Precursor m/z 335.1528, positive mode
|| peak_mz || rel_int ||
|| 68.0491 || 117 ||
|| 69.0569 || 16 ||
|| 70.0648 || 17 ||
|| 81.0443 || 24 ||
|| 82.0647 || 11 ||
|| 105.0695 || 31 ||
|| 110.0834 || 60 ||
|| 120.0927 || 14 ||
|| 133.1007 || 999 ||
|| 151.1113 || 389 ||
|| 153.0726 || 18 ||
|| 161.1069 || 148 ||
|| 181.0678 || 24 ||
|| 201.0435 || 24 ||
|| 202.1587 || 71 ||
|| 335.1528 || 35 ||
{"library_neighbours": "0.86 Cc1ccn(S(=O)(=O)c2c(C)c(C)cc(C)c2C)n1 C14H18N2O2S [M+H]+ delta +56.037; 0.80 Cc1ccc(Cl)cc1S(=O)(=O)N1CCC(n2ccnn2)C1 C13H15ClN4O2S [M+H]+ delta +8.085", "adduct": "[M+H]+", "formula": "C16H22N4O2S", "precursor_ion": "C16H23N4O2S+", "fragments": "133.1007 C10H13+, 68.0491 C4H6N+", "smiles": "Cc1cc(C)c(C)c(S(=O)(=O)N2CCC(n3ccnn3)C2)c1C", "instrument": "Orbitrap ID-X", "collision_energy": "30% (normalized)"}
